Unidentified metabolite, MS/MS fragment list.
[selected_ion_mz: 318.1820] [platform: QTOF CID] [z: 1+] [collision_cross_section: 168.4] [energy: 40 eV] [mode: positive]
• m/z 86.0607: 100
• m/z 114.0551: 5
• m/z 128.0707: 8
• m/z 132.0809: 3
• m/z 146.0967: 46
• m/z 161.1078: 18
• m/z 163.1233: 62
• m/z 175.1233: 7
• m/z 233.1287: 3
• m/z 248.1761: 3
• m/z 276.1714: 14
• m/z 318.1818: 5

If [M+H]+ is correct, the neutral compound is 318.1820 - 1.0073 = 317.1747 Da.
Against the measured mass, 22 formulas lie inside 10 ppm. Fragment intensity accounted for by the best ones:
C17H23N3O3 +2.5 ppm, 100%
C11H24N7O2P +5.7 ppm, 100%
C10H20FN9O2 +7.3 ppm, 100%
Rather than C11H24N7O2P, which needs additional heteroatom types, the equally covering C17H23N3O3 is selected (+2.5 ppm, RDBE 8).
Breaking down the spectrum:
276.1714 C15H22N3O2+, loss of ketene (C2H2O)
248.1761 C14H22N3O+, loss of C3H2O2
175.1233 C11H15N2+, loss of C6H9NO3
163.1233 C10H15N2+, loss of C7H9NO3
161.1078 C10H13N2+, loss of C7H11NO3
146.0967 C10H12N+, loss of C7H12N2O3
128.0707 C6H10NO2+, loss of C11H14N2O
114.0551 C5H8NO2+, loss of C12H16N2O
86.0607 C4H8NO+, loss of C13H16N2O2
Spectrum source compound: C1(c2ccccn2)CCN(C(=O)C2CN(C(C)=O)CCO2)CC1, C17H23N3O3.
Heads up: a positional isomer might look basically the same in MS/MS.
